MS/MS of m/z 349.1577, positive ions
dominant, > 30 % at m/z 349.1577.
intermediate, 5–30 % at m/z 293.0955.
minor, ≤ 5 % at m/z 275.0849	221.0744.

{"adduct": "[M+H]+", "formula": "C18H24N2O3S", "precursor_ion": "C18H25N2O3S+", "fragments": "293.0955 C14H17N2O3S+, 275.0849 C14H15N2O2S+", "smiles": "C1(C)CCc2c(sc3ncn(C(C)C(=O)OCCCC)c(=O)c23)C1", "instrument": "Orbitrap ID-X", "collision_energy": "20% (normalized)"}
